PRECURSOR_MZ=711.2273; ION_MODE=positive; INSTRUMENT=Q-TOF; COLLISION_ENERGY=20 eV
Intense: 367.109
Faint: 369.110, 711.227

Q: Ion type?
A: [2M+Na]+
Q: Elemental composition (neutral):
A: C18H20N2O3S
